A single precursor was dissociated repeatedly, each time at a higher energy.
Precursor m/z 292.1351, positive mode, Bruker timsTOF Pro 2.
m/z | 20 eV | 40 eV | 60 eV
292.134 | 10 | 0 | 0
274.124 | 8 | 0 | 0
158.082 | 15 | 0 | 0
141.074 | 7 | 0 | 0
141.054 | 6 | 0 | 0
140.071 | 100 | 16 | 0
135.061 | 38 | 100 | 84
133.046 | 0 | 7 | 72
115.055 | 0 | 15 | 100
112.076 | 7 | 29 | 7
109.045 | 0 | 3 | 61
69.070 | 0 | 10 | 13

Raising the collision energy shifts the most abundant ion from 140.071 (C7H10NO2+) to 115.055 (C9H7+).
State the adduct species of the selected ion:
[M+H]+
Peak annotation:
158.082 C7H12NO3+, 140.071 C7H10NO2+, 135.061 C9H8F+, 133.046 C9H6F+, 115.055 C9H7+, 112.076 C6H10NO+, 109.045 C7H6F+, 69.070 C5H9+
Which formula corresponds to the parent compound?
C16H18FNO3
What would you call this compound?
rac-(1R,3S)-3-[(4-fluoro-2,3-dihydro-1H-inden-1-yl)carbamoyl]cyclopentane-1-carboxylic acid
Molecular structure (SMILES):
O=C(O)C1CCC(C(=O)NC2CCc3c(F)cccc32)C1
